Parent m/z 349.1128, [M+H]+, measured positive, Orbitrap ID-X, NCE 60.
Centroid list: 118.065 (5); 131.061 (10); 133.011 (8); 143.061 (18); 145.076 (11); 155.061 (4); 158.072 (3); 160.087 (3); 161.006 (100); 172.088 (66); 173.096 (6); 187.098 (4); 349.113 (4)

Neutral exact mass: 348.1045. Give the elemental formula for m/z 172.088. C10H10N3+. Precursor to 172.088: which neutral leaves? C9H7NOS. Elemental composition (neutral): C19H16N4OS. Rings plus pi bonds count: 14. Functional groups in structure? amide; benzene ring; pyridine; thiophene; pyrazole. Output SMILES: c1c(C(=O)NCc2ccc(-c3cnn(C)c3)nc2)sc2ccccc12.
